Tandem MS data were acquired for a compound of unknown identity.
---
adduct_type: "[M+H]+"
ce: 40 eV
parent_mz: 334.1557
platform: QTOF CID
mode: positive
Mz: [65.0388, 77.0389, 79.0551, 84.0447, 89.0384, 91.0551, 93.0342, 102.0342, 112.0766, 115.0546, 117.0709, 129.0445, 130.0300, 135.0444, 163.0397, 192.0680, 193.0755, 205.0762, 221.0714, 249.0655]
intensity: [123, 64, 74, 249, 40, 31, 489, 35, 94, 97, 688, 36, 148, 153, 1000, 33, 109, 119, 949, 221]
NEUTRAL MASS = 333.1477
PRECURSOR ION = C20H20N3O2+
DIAGNOSTIC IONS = 77.0389 = phenyl
FORMULA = C20H19N3O2
RDBE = 13
GROUPS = amide, benzene ring
SMILES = CCN(C(=O)c1nn(-c2ccccc2)c(=O)c2ccccc12)C1CC1
